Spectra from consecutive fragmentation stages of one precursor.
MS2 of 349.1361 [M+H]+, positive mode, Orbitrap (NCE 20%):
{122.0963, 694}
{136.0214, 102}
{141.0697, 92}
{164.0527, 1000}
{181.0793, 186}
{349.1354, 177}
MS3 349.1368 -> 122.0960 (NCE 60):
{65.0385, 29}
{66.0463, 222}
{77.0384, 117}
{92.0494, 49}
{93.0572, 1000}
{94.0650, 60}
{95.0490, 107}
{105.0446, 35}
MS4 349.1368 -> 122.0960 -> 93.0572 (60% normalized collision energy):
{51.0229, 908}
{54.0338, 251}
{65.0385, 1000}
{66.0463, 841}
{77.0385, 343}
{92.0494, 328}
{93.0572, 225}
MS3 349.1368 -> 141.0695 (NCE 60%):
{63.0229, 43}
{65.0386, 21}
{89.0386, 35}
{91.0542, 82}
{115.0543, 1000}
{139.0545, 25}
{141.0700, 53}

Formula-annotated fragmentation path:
C21H21N2OS+ -(C13H9NOS)-> C8H12N+ -(C2H5)-> C6H7N+
C21H21N2OS+ -(C10H12N2OS)-> C11H9+
Formula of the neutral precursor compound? C21H20N2OS
SMILES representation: CCN(C(=S)NC(=O)Cc1cccc2ccccc12)c1ccccc1
